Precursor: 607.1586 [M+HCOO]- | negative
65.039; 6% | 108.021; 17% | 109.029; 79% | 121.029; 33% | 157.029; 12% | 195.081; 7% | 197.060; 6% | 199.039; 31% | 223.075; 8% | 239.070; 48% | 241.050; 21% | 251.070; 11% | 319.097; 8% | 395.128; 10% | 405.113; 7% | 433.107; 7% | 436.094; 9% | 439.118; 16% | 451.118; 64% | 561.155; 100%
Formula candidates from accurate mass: C16H25F3N8O11 (+1.6 ppm), C20H36FN2O9PS2 (+3.6 ppm), C34H26O8 (-4.2 ppm); 361 CHNOPSFCl formulas within 5 ppm
What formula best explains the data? C34H26O8
Anyone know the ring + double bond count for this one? 22
Which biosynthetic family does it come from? Shikimates and Phenylpropanoids > Isoflavonoids > 2-arylbenzofurans
Substructure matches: phenol, benzene ring, furan
Structure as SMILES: CC1=CC2c3c(O)cc(-c4cc5ccc(O)cc5o4)cc3OC3(c4ccc(O)cc4O)Oc4cc(O)ccc4C(C1)C23
Common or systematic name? Albanol A
Characteristic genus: Morus
Which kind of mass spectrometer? Orbitrap ID-X, MSn scans merged into one pseudo-MS2
Energy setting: merged NCE 15/20/40/60
